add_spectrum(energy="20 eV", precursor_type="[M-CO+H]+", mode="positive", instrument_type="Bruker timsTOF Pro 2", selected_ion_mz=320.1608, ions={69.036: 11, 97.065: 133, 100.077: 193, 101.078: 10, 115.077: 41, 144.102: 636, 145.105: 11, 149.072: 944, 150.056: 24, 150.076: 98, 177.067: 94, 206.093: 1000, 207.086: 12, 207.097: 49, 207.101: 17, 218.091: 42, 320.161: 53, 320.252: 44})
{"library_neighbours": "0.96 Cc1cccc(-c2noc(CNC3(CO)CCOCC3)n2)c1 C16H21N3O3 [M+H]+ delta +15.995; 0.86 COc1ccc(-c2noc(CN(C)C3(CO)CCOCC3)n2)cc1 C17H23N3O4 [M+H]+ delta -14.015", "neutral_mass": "347.1481", "formula": "C17H21N3O5", "smiles": "Cn1cc(OC2COCC2NC(=O)COc2ccc(CO)cc2)cn1"}
